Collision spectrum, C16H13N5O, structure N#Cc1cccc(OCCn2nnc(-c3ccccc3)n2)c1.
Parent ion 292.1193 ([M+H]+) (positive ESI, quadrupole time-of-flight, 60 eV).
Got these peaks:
74.0160 10
75.0237 34
76.0192 10
77.0395 36
89.0394 40
90.0452 31
91.0546 89
92.0538 11
101.0393 20
102.0345 100
104.0500 37
116.0501 52
117.0574 32
128.0500 10
130.0407 14
CCS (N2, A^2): 166.0
